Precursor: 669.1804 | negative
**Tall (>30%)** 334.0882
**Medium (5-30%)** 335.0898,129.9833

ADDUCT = [2M-H]-
FORMULA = C15H17N3O4S
INSTRUMENT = Bruker timsTOF Pro 2
COLLISION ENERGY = stepped 20/40/60 eV
CCS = 244.2
